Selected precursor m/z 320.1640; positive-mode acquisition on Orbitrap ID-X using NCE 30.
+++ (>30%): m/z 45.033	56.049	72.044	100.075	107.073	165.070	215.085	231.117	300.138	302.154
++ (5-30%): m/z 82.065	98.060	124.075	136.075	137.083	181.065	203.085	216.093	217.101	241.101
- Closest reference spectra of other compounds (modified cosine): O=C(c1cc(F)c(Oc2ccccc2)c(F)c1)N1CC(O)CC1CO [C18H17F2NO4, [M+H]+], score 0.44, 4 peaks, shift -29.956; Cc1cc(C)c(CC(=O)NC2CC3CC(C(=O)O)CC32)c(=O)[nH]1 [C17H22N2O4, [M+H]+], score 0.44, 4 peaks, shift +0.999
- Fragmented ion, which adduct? [M+H]+
- Proposed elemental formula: C21H21NO2
- What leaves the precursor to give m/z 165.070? C8H13NO2
- Diagnostic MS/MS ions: 100.075 = methylene-morpholinium
- Connectivity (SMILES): OC1(CC#CCN2CCOCC2)c2ccccc2-c2ccccc21
